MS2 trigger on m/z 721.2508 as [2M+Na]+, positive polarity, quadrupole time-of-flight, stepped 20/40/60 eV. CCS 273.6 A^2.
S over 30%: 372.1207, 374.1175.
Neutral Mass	349.1306
Formula	C16H20ClN5O2
Rdbe	9
